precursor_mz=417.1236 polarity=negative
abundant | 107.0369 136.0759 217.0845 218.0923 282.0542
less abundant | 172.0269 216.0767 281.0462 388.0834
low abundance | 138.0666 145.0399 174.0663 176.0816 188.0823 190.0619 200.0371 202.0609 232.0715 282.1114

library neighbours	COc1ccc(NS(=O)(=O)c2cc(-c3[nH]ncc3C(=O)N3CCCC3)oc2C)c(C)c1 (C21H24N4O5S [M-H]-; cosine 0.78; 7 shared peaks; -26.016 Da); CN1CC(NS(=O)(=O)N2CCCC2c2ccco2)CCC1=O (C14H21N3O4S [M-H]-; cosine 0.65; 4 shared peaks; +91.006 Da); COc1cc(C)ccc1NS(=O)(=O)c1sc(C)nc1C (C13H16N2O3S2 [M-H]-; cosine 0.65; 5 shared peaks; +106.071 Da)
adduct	[M-H]-
formula	C19H22N4O5S
fragments	388.0834 C17H16N4O5S-; 282.0542 C11H12N3O4S-; 138.0666 C6H8N3O-
rdbe	11
smiles	[nH]1ncc(C(=O)N(C)C)c1-c1cc(S(=O)(=O)Nc2ccc(OCC)cc2)c(C)o1
name	5-{4-[(4-ETHOXYPHENYL)SULFAMOYL]-5-METHYLFURAN-2-YL}-N,N-DIMETHYL-1H-PYRAZOLE-4-CARBOXAMIDE
instrument	Orbitrap ID-X
collision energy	45% (normalized)
